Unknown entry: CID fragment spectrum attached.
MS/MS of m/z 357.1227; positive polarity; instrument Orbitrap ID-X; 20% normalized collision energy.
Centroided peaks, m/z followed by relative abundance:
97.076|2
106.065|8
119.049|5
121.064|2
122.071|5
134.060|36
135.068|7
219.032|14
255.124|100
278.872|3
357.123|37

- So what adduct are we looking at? [M+H]+
- Precursor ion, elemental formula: C17H18ClN6O+
- What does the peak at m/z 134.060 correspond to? C8H8NO+
- Interpret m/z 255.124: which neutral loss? C3H3ClN2
- Formula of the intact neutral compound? C17H17ClN6O
- how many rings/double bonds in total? 12
- Structure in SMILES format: c1c(Cl)cnn1Cc1ccc(C(=O)NN=Cc2cn(C)nc2C)cc1
